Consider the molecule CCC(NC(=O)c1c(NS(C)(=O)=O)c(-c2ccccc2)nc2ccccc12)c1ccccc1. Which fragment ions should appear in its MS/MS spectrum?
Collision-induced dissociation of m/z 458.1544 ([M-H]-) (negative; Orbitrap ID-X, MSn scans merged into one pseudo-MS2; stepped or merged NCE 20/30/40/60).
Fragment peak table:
(192.0814, 3), (217.0764, 77) C15H9N2-, (219.0920, 80) C15H11N2-, (380.1749, 100), (458.1525, 90) C26H24N3O3S-
